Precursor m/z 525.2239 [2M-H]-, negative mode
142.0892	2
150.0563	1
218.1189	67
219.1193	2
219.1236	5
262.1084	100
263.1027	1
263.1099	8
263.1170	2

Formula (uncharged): C14H17NO4. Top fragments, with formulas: 262.1084 C14H16NO4-; 218.1189 C13H16NO2-. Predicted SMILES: COCC1(C(=O)Nc2cccc(C(=O)O)c2)CCC1. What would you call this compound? 3-[1-(methoxymethyl)cyclobutaneamido]benzoic acid. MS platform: Bruker timsTOF Pro 2. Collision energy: 40 eV. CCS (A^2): 234.3.
